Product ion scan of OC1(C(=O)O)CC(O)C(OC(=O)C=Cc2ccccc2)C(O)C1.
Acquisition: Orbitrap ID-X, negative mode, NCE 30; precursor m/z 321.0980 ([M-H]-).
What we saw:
big peaks [above 30% of base peak]: 173.045 [C7H9O5-]
mid-size peaks [5-30%]: 147.044 [C9H7O2-]
small peaks [below 5%]: 93.034 [C6H5O-], 137.024 [C7H5O3-], 155.034 [C7H7O4-]
